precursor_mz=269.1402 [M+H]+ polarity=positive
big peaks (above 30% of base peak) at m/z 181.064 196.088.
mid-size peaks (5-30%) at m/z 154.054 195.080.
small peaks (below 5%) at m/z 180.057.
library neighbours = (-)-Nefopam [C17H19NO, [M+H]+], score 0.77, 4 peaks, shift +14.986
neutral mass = 268.1324
formula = C15H16N4O
fragments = 196.088 C12H10N3+, 154.054 C10H6N2+
smiles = c1(C)cccc2c(NCC(=O)N(C)C)c(C#N)cnc12
name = 2-[(3-cyano-8-methylquinolin-4-yl)amino]-N,N-dimethylacetamide
instrument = Bruker timsTOF Pro 2
collision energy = 40 eV
ccs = 163.6
